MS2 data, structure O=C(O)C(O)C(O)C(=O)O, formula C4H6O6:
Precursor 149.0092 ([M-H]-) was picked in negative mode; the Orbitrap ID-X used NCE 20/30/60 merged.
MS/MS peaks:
41.003	0.13 "C2HO-"
43.018	0.16 "C2H3O-"
44.998	0.06 "CHO2-"
59.013	0.26 "C2H3O2-"
72.993	0.59 "C2HO3-"
75.008	0.05 "C2H3O3-"
87.008	0.85 "C3H3O3-"
103.003	0.13 "C3H3O4-"
105.019	0.07 "C3H5O4-"
130.998	0.03 "C4H3O5-"
149.008	1.00 "C4H5O6-"
